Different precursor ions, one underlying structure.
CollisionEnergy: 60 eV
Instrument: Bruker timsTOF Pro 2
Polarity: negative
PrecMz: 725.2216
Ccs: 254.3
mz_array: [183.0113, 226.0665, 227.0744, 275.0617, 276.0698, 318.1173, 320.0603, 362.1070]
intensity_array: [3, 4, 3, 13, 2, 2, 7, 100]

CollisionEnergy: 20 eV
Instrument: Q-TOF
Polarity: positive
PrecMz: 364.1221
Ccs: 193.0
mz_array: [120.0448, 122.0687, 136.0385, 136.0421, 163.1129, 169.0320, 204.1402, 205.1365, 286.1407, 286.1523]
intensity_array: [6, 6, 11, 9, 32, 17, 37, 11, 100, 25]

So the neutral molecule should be 363.1144 from 725.2216 as [2M-H]-; 363.1148 from 364.1221 as [M+H]+.
1. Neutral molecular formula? C18H21NO5S
2. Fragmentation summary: from the [2M-H]- precursor, 362.1070 C18H20NO5S-; 320.0603 C15H14NO5S-; 227.0744 C11H15O3S-; 183.0113 C8H7O3S-
3. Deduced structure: c1ccc(C(=O)O)cc1NS(=O)(=O)c1cc(C)c(C)cc1OCCC
